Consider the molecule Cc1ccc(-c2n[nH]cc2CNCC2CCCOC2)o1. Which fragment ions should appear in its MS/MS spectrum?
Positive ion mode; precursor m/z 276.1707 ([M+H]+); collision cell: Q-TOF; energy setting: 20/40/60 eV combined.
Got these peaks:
# BIG PEAKS, 30-100%
161.072 [C9H9N2O+]
# MID-SIZE PEAKS, 5-30%
77.039, 79.055 [C6H7+], 106.066, 116.050, 118.053 [C7H6N2+], 119.061 [C7H7N2+], 133.077 [C8H9N2+]
# SMALL PEAKS, 0-5%
89.039, 132.045 [C8H6NO+], 132.069 [C8H8N2+], 134.060
